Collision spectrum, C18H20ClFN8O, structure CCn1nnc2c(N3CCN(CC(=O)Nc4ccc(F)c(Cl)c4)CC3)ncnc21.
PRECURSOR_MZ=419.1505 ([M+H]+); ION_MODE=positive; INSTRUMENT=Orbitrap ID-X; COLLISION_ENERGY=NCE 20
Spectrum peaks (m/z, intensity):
above 30% of base peak: 419.1505	191.1039	246.1463
5-30%: 220.1306
below 5%: 255.0703
